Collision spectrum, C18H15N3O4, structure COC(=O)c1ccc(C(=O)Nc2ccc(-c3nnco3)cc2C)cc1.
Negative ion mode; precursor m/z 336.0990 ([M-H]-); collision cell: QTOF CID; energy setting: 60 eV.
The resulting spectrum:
Mz 76.0316 Int 36 (C6H4-)
Mz 120.0215 Int 59
Mz 135.0450 Int 43 (C8H7O2-)
Mz 156.0325 Int 17
Mz 157.0405 Int 80 (C9H5N2O-)
Mz 206.0844 Int 11
Mz 216.0696 Int 100
Mz 275.0827 Int 34
CCS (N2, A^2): 184.1
